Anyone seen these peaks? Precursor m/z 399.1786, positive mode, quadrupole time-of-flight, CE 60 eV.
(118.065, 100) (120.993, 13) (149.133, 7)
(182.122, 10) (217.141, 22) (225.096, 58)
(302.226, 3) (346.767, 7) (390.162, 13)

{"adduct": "[M+Na]+", "formula": "C22H24N4O2", "smiles": "Cc1cccn2c(=O)cc(CNc3ccccc3C(=O)N3CCCCC3)nc12"}
